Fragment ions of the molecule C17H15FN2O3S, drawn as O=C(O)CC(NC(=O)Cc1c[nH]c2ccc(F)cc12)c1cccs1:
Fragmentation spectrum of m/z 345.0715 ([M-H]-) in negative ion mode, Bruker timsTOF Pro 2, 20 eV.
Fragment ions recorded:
170.028 / 100
345.072 / 92
191.063 / 43
174.036 / 23
153.001 / 5
126.039 / 3
148.056 / 3
301.079 / 2
CCS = 180.4
